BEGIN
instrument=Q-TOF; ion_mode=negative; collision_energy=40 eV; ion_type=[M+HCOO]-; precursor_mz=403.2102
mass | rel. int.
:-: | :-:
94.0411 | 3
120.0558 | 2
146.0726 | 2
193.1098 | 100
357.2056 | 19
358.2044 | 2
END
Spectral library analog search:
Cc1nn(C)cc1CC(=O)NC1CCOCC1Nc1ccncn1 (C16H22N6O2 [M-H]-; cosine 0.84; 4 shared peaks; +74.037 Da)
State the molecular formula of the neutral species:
C18H26N6O2
Formula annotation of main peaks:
357.2056 C18H25N6O2-; 193.1098 C9H13N4O-; 94.0411 C4H4N3-
RDB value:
9
Best-matching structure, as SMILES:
c1(C)nn(C)c(C)c1CCC(=O)NC1CCOCC1Nc1ccncn1
